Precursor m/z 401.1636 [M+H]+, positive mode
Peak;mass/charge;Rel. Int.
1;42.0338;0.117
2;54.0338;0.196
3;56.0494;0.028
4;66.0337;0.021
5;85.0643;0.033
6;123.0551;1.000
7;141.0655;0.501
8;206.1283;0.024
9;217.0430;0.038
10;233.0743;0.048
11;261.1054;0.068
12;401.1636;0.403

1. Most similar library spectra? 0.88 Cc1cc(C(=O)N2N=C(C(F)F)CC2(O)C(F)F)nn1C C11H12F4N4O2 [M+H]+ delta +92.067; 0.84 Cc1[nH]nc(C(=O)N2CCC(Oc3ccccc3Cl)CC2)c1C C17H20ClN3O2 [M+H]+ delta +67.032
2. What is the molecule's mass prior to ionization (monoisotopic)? 400.1569
3. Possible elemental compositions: C23H20F4N2 (+0.2 ppm), C20H24N4O3S (-1.5 ppm), C15H24F4N4O2S (+1.8 ppm), C18H18F2N8O (-2.1 ppm); 66 CHNOPSFCl formulas within 5 ppm
4. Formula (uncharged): C20H24N4O3S
5. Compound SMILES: COc1ccc(C)c2sc(N(CC3CCCO3)C(=O)c3cc(C)n(C)n3)nc12
6. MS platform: Orbitrap ID-X, MSn scans merged into one pseudo-MS2
7. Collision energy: stepped or merged NCE 20/40/45/60
